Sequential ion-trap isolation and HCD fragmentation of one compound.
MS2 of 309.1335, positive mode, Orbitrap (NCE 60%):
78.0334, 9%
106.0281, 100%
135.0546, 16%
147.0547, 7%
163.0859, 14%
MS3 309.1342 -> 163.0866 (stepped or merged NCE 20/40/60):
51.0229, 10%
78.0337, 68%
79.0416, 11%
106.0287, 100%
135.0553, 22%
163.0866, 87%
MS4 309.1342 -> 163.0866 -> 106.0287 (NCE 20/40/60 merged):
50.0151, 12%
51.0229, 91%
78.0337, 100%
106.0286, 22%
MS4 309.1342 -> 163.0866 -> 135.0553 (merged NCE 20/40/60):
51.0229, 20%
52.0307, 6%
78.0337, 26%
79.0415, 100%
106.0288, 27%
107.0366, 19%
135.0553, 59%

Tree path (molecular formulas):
C17H17N4O2+ -(C8H6N2O)-> C9H11N2O+ -(C3H7N)-> C6H4NO+
C17H17N4O2+ -(C8H6N2O)-> C9H11N2O+ -(C2H4)-> C7H7N2O+
1. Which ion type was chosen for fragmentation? [M+H]+
2. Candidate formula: C17H16N4O2
3. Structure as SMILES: O=C(NCCCn1cnc2ccccc2c1=O)c1ccncc1
